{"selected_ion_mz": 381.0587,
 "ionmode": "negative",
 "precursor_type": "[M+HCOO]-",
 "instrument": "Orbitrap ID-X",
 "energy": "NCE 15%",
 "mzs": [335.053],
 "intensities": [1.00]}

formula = C15H16N2O3S2
precursor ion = C16H17N2O5S2-
fragments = 335.053 C15H15N2O3S2-
smiles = CNS(=O)(=O)c1csc(C(=O)N2CCc3cccc(C)c32)c1
